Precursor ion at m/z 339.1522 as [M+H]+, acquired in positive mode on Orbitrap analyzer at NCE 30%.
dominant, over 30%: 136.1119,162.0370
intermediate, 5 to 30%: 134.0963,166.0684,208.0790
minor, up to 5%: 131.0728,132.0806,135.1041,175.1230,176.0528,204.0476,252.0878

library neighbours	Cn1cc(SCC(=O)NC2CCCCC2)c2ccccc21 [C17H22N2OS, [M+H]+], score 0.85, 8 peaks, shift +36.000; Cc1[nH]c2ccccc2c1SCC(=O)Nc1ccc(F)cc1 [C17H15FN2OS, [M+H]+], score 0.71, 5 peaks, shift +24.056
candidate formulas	C10H20F2N8OS (+0.1 ppm), C20H22N2OS (-1.1 ppm), C22H23ClO (+3.5 ppm); 25 CHNOPSFCl formulas within 5 ppm
formula	C20H22N2OS
fragments	208.0790 C11H14NOS+; 166.0684 C9H12NS+; 162.0370 C9H8NS+; 136.1119 C9H14N+; 134.0963 C9H12N+
smiles	Cc1cc(C)c(NC(=O)CSc2cn(C)c3ccccc23)c(C)c1
name	N-mesityl-2-((1-methyl-1H-indol-3-yl)thio)acetamide
